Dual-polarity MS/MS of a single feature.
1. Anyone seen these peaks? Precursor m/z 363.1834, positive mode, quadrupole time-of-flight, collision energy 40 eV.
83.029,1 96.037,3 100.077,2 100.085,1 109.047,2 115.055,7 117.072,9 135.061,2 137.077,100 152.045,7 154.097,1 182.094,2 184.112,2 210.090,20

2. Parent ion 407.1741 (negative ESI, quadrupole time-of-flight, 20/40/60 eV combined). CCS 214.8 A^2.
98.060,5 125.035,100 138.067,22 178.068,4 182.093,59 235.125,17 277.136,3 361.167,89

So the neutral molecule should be 362.1761 from 363.1834 as [M+H]+, 362.1759 from 407.1741 as [M+HCOO]-.
1. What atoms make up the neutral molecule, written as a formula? C18H23FN4O3
2. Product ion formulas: from the [M+H]+ precursor, 152.045 C6H6N3O2+; 137.077 C9H10F+; 115.055 C9H7+
3. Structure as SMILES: c1(C(C)NC(=O)N2CC(C)OC(c3nc(C)no3)C2)ccc(F)c(C)c1
